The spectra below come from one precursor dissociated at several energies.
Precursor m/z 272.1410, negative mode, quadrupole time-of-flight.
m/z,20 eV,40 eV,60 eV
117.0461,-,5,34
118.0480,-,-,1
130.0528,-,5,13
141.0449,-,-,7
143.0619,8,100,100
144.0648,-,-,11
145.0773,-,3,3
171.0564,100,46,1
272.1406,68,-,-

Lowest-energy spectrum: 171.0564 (C10H7N2O-) on top. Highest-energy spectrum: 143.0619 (C9H7N2-) on top.
Adduct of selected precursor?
[M-H]-
Fragment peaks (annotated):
171.0564 C10H7N2O-; 143.0619 C9H7N2-; 130.0528 C8H6N2-; 117.0461 C7H5N2-
Q: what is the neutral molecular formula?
C15H19N3O2
Inferred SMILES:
O=C(CCc1nc2ccccc2[nH]1)N1CCCC(O)C1
Common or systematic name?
3-(1H-1,3-benzodiazol-2-yl)-1-(3-hydroxypiperidin-1-yl)propan-1-one
